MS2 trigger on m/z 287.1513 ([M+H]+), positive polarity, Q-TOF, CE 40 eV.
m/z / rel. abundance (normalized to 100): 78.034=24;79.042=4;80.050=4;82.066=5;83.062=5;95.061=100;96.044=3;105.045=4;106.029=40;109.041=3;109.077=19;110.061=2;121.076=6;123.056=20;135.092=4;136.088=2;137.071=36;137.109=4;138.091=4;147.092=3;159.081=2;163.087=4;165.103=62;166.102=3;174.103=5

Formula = C15H18N4O2
Smiles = Cn1cc(C2OCCCC2NC(=O)c2ccncc2)cn1
